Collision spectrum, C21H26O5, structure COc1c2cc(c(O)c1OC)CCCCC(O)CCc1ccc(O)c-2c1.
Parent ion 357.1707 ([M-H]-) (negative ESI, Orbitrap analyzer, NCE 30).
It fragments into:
s, over 30%: 327.1218 [C19H19O5-], 342.1447 [C20H22O5-], 357.1684 [C21H25O5-]
m, 5 to 30%: 44.9977
